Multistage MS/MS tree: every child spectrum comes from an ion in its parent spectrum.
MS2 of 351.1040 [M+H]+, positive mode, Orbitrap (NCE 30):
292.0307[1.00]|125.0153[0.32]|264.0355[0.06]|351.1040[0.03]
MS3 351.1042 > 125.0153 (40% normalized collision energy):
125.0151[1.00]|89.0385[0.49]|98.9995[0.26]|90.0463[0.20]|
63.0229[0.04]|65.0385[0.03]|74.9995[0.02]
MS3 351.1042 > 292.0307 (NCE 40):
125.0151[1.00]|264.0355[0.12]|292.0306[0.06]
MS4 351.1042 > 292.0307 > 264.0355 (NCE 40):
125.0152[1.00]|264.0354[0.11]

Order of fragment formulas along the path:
C16H20ClN4OS+ -(C9H14N4OS)-> C7H6Cl+
C16H20ClN4OS+ -(C3H9N)-> C13H11ClN3OS+ -(CO)-> C12H11ClN3S+
- Formula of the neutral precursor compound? C16H19ClN4OS
- What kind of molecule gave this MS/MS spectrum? Organosulfur compounds > Thioethers > Aryl thioethers
- Output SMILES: O=C(CSc1cc(NCc2ccc(Cl)cc2)ncn1)NCCC
